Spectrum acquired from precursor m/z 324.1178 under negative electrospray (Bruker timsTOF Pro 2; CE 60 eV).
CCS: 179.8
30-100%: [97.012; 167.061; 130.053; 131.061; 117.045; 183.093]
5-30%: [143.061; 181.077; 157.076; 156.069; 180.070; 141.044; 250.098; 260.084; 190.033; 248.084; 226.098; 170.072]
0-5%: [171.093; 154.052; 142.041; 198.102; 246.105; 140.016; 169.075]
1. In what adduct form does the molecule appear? [M-H]-
2. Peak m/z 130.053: C8H6N2-
3. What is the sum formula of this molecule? C18H19N3OS
4. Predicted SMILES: Cc1cscc1C(=O)N1CCCCC1c1nc2ccccc2[nH]1
